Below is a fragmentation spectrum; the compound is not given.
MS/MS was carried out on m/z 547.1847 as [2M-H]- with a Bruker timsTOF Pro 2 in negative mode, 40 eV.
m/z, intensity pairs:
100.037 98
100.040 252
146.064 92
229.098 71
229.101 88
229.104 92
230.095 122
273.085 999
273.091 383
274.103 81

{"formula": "C14H14N2O4", "groups": "carboxylic acid; amide; lactam; benzene ring", "smiles": "O=C(CN1Cc2ccccc2C1=O)NC1(C(=O)O)CC1"}
